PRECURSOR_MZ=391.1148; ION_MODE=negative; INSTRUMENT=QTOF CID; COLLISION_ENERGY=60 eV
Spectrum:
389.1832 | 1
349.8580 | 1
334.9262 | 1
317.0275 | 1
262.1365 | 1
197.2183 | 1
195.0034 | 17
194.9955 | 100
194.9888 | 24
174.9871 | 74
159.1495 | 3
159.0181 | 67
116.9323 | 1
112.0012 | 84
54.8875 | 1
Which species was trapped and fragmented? [M-H]-
State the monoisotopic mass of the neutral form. 392.1227
What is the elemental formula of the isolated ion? C16H19ClF3N4O2-
What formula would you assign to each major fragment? 174.9871 C6H2ClF2N2-, 159.0181 C6H2F3N2-
Fragment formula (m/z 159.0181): C6H2F3N2-
Loss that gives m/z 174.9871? C10H17FN2O2
Suggest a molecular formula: C16H20ClF3N4O2
RDBE: 7
Groups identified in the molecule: amide; aniline nitrogen; pyridine; piperidine; trifluoromethyl; aryl chloride
Proposed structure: CNC(=O)C1CCCCN1C(=O)CCNc1ncc(C(F)(F)F)cc1Cl
